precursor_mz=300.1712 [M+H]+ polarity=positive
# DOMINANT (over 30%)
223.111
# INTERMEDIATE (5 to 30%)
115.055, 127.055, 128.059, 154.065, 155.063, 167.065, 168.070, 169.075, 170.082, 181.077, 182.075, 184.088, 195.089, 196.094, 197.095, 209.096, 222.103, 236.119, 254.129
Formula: C17H21N3O2
Fragments: 254.129 C15H16N3O+, 236.119 C15H14N3+, 222.103 C14H12N3+, 184.088 C11H10N3+, 181.077 C12H9N2+, 169.075 C11H9N2+, 168.070 C11H8N2+, 154.065 C11H8N+
Rdbe: 9
Smiles: C1CCC(O)CN1c1ncc(-c2cccc(CCO)c2)cn1
Instrument: Bruker timsTOF Pro 2
Collision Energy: 60 eV
Ccs: 178.3
